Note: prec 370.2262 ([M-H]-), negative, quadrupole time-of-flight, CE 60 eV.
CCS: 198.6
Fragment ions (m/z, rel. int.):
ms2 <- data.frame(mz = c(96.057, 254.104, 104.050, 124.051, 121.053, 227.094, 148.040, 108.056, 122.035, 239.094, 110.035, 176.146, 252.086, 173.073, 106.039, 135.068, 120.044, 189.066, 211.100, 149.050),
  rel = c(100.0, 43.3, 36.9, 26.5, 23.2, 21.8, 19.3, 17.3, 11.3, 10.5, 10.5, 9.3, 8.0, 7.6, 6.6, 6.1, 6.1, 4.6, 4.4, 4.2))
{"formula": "C20H29N5O2", "smiles": "C1COC(c2nc(C)n[nH]2)CN1C(=O)c1ccc(N(CC)CCCC)cc1"}
